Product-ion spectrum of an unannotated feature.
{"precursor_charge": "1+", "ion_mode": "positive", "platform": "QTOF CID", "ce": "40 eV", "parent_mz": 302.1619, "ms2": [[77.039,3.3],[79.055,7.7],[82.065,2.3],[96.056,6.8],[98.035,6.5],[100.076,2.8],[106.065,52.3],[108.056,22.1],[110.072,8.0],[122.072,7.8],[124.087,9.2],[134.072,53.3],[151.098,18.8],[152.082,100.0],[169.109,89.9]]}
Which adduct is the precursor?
[M+H]+
Neutral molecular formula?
C15H19N5O2
Please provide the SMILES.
O=C(NCC1CCC(c2ncn[nH]2)O1)c1[nH]ccc1C1CC1
Record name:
3-cyclopropyl-N-{[(2R,5S)-5-(1H-1,2,4-triazol-5-yl)oxolan-2-yl]methyl}-1H-pyrrole-2-carboxamide
